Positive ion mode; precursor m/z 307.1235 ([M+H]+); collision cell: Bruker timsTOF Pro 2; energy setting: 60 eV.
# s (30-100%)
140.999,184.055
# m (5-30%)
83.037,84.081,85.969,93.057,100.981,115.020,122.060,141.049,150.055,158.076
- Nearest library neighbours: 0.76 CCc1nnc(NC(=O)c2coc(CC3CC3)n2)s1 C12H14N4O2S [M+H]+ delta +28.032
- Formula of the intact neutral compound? C14H18N4O2S
- Label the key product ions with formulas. 184.055 C7H10N3OS+, 158.076 C6H12N3S+, 150.055 C8H8NO2+, 141.049 C6H9N2S+, 122.060 C7H8NO+, 93.057 C6H7N+
- Rings/DBs: 8
- Report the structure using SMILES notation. c1(NC(=O)c2coc(CC3CC3)n2)nnc(CCCC)s1
